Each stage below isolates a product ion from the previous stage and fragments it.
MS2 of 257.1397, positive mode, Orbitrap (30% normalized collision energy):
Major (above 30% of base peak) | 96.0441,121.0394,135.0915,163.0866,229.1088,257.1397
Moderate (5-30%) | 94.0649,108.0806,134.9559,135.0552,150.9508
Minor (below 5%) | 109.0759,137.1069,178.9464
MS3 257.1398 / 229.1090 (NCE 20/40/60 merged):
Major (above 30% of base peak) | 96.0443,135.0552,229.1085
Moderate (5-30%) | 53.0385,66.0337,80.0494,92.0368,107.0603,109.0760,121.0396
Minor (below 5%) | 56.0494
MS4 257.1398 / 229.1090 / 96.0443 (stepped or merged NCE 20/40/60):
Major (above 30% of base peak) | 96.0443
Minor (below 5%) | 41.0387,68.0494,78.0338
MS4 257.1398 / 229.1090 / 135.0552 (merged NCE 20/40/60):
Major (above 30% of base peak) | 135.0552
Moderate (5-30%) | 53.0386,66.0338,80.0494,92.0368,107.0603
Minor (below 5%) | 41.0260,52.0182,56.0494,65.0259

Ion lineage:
C14H17N4O+, minus C2H4 gives C12H13N4O+, minus C5H6N2 gives C7H7N2O+
In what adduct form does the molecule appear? [M+H]+
Which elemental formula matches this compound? C14H16N4O
Proposed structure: Cn1ncc(C2CCC2)c1C(=O)Nc1ccncc1
Name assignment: 4-cyclobutyl-1-methyl-N-(pyridin-4-yl)-1H-pyrazole-5-carboxamide
